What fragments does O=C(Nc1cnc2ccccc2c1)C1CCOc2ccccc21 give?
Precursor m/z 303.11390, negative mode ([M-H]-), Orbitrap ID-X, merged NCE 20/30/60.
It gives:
strong (>30%): 143.06089 [C9H7N2-] 303.11336 [C19H15N2O2-]
medium (5-30%): 116.05006 [C8H6N-] 133.06533 [C9H9O-] 159.04458 [C10H7O2-]
weak (<5%): 131.04968 [C9H7O-]
